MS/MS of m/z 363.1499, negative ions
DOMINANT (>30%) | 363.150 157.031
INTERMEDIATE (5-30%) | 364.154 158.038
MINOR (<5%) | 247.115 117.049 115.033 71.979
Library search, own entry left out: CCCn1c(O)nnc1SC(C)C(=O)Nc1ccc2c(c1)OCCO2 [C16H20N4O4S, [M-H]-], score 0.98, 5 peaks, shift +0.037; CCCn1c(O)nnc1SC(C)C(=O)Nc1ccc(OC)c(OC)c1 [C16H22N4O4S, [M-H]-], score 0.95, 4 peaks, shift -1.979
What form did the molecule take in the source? [M-H]-
Possible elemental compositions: C17H24N4O3S (+0.7 ppm), C16H28O7S (+4.4 ppm), C20H20N4O3 (+10.0 ppm); 78 CHNOPSFCl formulas within 10 ppm
Anyone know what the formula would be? C17H24N4O3S
Composition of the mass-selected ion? C17H23N4O3S-
Determine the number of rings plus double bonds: 8
Structure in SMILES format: CCCn1c(O)nnc1SC(C(=O)Nc1ccc(OC)cc1)C(C)C
Which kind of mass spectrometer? Bruker timsTOF Pro 2
Energy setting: stepped 20/40/60 eV
CCS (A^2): 193.5
